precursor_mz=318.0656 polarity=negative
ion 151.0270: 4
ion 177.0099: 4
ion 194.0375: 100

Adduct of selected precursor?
[M-H]-
From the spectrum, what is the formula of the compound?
C15H14ClN3O3
Label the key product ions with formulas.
194.0375 C10H9ClNO-, 177.0099 C10H6ClO-
Deduced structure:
O=C(O)Cn1ccc(NC(=O)C2CC2c2ccccc2Cl)n1
Instrument:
Bruker timsTOF Pro 2
Energy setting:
40 eV
Collision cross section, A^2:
172.3
